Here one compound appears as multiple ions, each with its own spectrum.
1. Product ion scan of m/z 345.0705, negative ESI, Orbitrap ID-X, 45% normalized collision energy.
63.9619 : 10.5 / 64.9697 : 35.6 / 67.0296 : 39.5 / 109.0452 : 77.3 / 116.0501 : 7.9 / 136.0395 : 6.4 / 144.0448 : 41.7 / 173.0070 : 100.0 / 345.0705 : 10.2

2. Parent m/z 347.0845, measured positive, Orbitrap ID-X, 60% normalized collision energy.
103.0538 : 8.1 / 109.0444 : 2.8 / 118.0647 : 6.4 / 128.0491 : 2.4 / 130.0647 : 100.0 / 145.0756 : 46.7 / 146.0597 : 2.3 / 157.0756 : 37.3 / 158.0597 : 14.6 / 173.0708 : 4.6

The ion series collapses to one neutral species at 346.0778 from 345.0705 as [M-H]-, 346.0772 from 347.0845 as [M+H]+.
formula: C17H15FN2O3S
fragments: from the [M+H]+ precursor, 158.0597 C10H8NO+; 157.0756 C10H9N2+; 145.0756 C9H9N2+; 130.0647 C9H8N+; 118.0647 C8H8N+
smiles: Cc1cc(F)ccc1S(=O)(=O)NCc1cccnc1-c1ccco1
